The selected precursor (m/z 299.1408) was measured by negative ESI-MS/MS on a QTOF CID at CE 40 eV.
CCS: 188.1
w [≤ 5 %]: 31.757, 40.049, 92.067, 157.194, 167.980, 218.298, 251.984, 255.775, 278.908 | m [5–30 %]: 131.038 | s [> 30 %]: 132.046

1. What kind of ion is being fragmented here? [M-H]-
2. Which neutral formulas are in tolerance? C12H23F3N2OS (-0.8 ppm), C17H20N2O3 (+2.3 ppm), C12H26FO5P (-7.0 ppm); 32 CHNOPSFCl formulas within 10 ppm
3. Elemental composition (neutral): C17H20N2O3
4. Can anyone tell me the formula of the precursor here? C17H19N2O3-
5. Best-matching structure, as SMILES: O=C(NC1CCOC2(CCC2)C1)c1cc2cc(O)ccc2[nH]1
6. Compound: 5-hydroxy-N-{5-oxaspiro[3.5]nonan-8-yl}-1H-indole-2-carboxamide
